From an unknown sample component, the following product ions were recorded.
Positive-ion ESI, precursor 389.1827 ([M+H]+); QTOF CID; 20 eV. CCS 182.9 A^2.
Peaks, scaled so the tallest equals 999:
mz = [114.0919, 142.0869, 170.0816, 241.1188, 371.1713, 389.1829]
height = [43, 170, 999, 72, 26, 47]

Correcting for [M+H]+, the parent compound comes out at 389.1827 - 1.0073 = 388.1754 Da.
Note: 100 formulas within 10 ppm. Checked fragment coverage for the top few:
C12H24N10O3S +0.2 ppm, 100%
C16H25FN4O6 -1.0 ppm, 100%
C19H24N4O5 +1.9 ppm, 100%
C17H29N2O6P -2.3 ppm, 100%
Equal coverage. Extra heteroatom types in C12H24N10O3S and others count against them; C19H24N4O5 stands (+1.9 ppm, RDBE 10).
Major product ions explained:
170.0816 C8H12NO3+, loss of C11H13N3O2
142.0869 C7H12NO2+, loss of C12H13N3O3
114.0919 C6H12NO+, loss of C13H13N3O4
The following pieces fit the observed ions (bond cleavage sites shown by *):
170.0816 *C(=O)CN1CCCCC(O)C1=O
142.0869 *CN1CCCCC(O)C1=O
We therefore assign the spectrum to COc1ccccc1-c1noc(C(C)NC(=O)CN2CCCCC(O)C2=O)n1, a compound of formula C19H24N4O5.
